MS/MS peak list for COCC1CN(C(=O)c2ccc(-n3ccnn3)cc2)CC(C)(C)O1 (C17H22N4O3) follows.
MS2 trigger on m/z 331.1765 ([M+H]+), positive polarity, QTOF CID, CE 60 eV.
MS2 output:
Low | 74.015 [C6H2+] / 109.077 / 130.067 [C9H8N+]
Mid | 76.031 [C6H4+] / 77.039 [C6H5+] / 90.034 [C6H4N+] / 91.055 / 95.061 / 105.071 / 201.078 [C10H9N4O+]
High | 75.023 [C6H3+] / 89.039 [C7H5+] / 104.026 / 116.050 [C8H6N+] / 144.046 [C9H6NO+] / 145.064
